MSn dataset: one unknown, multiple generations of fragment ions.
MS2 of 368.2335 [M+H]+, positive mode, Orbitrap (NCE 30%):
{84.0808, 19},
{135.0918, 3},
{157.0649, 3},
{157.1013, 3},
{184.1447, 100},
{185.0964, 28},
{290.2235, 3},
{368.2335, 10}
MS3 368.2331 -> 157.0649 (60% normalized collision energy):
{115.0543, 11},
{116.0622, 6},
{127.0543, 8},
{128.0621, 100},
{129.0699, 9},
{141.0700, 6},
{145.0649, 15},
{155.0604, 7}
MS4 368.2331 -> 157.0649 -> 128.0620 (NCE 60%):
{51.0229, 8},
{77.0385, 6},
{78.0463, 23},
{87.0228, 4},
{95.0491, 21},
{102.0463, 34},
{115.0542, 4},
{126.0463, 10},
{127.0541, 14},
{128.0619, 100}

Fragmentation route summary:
C22H30N3O2+ -(C11H21N3O)-> C11H9O+ -(CHO)-> C10H8+
Suggest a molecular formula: C22H29N3O2
Structure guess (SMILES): O=C(C1CC12CCCc1ccccc12)N1CCCC(N2CCNCC2=O)C1
